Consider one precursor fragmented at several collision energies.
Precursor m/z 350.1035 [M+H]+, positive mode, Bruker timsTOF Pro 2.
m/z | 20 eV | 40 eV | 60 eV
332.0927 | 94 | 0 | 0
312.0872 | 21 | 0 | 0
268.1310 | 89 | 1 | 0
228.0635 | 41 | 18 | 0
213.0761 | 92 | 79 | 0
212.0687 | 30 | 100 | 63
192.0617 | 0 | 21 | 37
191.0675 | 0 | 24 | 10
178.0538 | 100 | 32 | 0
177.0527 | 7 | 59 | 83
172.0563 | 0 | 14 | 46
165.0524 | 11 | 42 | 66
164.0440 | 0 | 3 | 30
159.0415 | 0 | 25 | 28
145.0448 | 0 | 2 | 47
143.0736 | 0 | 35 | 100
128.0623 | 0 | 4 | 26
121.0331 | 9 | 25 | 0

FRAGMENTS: 332.0927 C15H17F3NO2S+; 228.0635 C11H9F3NO+; 192.0617 C11H8F2N+; 178.0538 C6H12NO3S+; 159.0415 C8H6F3+; 128.0623 C10H8+
FORMULA: C15H18F3NO3S
SMILES: CC1(S(=O)(=O)N2CC(O)CC2c2ccc(C(F)(F)F)cc2)CC1
NAME: 1-[(1-methylcyclopropyl)sulfonyl]-5-[4-(trifluoromethyl)phenyl]pyrrolidin-3-ol
